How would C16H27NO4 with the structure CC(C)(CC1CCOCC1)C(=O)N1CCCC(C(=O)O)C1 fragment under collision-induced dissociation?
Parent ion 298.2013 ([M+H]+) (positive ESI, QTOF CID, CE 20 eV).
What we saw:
141.128/100;298.202/26;130.087/12;112.076/10;123.117/7;97.101/4;81.070/3;151.112/2
